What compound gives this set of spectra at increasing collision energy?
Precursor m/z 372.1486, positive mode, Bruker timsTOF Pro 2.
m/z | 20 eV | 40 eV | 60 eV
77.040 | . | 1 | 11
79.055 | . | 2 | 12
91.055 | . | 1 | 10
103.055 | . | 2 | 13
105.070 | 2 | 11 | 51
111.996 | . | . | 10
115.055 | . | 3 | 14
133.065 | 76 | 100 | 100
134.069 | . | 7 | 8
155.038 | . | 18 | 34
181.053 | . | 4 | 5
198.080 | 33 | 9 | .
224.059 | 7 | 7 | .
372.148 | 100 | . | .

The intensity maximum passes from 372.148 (C20H23ClN3O2+) at low energy to 133.065 (C9H9O+) at high energy.
1. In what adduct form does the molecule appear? [M+H]+
2. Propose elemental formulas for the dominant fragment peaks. 198.080 C9H13ClN3+, 155.038 C7H8ClN2+, 133.065 C9H9O+, 115.055 C9H7+, 105.070 C8H9+, 103.055 C8H7+, 79.055 C6H7+, 77.040 C6H5+
3. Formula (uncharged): C20H22ClN3O2
4. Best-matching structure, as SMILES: O=C(CC1OCCc2ccccc21)N1CCN(c2ccc(Cl)cn2)CC1
